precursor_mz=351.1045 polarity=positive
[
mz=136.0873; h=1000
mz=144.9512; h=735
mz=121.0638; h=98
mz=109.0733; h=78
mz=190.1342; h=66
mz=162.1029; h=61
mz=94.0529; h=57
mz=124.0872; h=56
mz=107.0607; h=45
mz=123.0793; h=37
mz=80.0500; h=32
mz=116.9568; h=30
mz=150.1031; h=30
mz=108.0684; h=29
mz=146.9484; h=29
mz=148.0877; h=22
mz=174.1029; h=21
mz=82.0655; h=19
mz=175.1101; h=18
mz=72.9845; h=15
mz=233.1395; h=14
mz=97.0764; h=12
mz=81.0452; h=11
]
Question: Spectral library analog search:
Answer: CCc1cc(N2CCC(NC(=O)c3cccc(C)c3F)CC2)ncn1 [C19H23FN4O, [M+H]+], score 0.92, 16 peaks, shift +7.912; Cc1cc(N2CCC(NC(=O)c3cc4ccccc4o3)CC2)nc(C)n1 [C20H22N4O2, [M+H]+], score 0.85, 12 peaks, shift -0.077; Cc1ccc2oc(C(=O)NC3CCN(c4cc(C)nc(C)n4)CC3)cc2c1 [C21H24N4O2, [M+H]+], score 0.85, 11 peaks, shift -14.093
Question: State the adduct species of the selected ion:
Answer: [M+H]+
Question: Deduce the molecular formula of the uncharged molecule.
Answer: C16H19ClN4OS
Question: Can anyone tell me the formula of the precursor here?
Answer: C16H20ClN4OS+
Question: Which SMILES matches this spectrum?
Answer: CCc1cc(N2CCC(NC(=O)c3sccc3Cl)CC2)ncn1
Question: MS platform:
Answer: Bruker timsTOF Pro 2
Question: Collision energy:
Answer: 60 eV
Question: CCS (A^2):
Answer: 187.1
